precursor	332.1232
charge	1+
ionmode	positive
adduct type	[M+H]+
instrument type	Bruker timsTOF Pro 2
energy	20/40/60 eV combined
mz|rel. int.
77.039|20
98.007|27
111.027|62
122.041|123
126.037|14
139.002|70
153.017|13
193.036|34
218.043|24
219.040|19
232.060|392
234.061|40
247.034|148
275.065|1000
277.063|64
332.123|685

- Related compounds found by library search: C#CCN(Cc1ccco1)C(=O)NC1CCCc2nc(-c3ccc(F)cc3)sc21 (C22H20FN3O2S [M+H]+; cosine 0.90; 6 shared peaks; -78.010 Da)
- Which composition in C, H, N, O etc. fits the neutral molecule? C17H18FN3OS
- Peak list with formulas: 275.065 C14H12FN2OS+, 247.034 C12H8FN2OS+, 234.061 C12H11FN2S+, 232.060 C13H11FNS+, 193.036 C10H8FNS+
- Fingerprint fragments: 77.039 = phenyl
- Note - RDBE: 10
- Translate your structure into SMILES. O=C(NC1CCCc2nc(-c3ccc(F)cc3)sc21)N1CCC1
